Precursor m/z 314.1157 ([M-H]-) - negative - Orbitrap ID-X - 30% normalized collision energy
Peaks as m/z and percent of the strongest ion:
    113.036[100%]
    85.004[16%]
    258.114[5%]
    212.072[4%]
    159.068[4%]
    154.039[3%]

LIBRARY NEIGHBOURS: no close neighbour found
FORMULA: C16H17N3O4
PRECURSOR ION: C16H16N3O4-
SMILES: C1(=O)C2NN=C(C(=O)OCC)C2C(=O)N1c1cc(C)ccc1C
